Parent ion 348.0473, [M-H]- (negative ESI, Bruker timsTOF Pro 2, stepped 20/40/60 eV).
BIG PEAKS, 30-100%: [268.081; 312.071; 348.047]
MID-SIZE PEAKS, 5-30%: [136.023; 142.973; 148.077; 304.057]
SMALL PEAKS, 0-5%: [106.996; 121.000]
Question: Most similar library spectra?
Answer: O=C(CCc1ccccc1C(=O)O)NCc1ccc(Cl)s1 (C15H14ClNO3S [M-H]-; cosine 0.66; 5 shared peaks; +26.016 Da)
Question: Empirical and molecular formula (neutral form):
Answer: C17H16ClNO3S
Question: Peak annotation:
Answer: 312.071 C17H14NO3S-, 304.057 C16H15ClNOS-, 268.081 C16H14NOS-, 148.077 C9H10NO-, 142.973 C6H4ClS-, 136.023 C7H6NS-, 121.000 C6H3NS-
Question: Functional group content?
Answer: carboxylic acid; amide; benzene ring; thiophene; aryl chloride
Question: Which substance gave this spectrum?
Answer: 4-(3-{2-chloro-4H,5H,6H,7H-thieno[3,2-c]pyridin-5-yl}-3-oxopropyl)benzoic acid
Question: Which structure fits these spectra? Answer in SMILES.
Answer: O=C(O)c1ccc(CCC(=O)N2CCc3sc(Cl)cc3C2)cc1
